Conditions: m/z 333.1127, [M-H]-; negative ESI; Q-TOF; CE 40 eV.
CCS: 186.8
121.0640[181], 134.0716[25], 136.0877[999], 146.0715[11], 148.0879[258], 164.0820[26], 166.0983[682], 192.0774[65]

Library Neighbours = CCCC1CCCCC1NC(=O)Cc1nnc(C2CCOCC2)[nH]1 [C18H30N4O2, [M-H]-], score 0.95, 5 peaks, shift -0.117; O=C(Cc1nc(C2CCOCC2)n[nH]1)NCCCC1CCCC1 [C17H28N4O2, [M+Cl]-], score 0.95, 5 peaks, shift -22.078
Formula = C16H19ClN4O2
Fragments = 166.0983 C8H12N3O-; 148.0879 C8H10N3-; 136.0877 C7H10N3-
Smiles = Cc1ccc(NC(=O)Cc2nnc(C3CCOCC3)[nH]2)cc1Cl
